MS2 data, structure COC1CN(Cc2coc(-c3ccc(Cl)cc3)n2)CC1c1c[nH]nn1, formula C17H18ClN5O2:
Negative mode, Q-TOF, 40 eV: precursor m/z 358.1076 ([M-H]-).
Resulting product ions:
ion 133.052: 100 C6H5N4-
ion 135.068: 81 C6H7N4-
ion 358.108: 71 C17H17ClN5O2-
ion 219.033: 68 C11H8ClN2O-
ion 165.078: 51 C7H9N4O-
ion 104.038: 32 C6H4N2-
ion 167.094: 26 C7H11N4O-
ion 108.057: 20 C5H6N3-
ion 326.081: 18 C16H13ClN5O-
ion 107.025: 15 C5H3N2O-
ion 205.019: 13 C10H6ClN2O-
ion 111.001: 13 C6H4Cl-
